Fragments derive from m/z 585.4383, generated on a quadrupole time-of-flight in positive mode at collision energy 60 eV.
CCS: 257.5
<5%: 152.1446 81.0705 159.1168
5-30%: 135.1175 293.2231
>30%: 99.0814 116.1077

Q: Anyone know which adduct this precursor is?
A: [2M+H]+
Q: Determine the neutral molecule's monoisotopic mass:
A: 292.2151
Q: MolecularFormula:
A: C17H28N2O2
Q: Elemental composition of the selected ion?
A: C34H57N4O4+
Q: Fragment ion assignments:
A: 293.2231 C17H29N2O2+; 152.1446 C10H18N+; 135.1175 C10H15+; 116.1077 C6H14NO+; 99.0814 C6H11O+
Q: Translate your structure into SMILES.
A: O=C(NCC1CCOCC1)NC1CC2CC1C1CCCC21
